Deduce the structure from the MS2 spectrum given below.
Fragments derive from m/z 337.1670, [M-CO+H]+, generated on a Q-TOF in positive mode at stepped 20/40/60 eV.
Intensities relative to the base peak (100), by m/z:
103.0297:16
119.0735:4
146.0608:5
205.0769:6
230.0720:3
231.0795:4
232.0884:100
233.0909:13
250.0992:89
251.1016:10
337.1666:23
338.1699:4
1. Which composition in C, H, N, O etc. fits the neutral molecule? C19H25ClN2O3
2. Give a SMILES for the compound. CC(=O)N1CC(O)CC1C(=O)NC1(c2ccc(Cl)cc2)CCCCC1
